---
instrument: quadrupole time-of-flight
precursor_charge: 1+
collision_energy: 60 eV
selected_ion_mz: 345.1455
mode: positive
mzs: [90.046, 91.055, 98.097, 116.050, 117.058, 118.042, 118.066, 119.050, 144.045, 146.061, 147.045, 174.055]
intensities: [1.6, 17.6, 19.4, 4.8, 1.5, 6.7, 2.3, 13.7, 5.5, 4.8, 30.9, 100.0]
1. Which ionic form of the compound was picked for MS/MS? [M+H]+
2. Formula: C18H20N2O5
3. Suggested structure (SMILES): Cc1ccc2c(c1)C(=O)N(CC(=O)N1CCCC(C)C1C(=O)O)C2=O
